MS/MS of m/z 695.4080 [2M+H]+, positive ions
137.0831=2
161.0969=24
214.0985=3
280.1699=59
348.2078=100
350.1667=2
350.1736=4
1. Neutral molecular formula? C22H25N3O
2. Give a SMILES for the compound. CC(C)(C)c1ccc(C(=O)NCc2ccc(Cn3ccnc3)cc2)cc1
3. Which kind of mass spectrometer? Bruker timsTOF Pro 2
4. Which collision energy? stepped 20/40/60 eV
5. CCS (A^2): 264.0
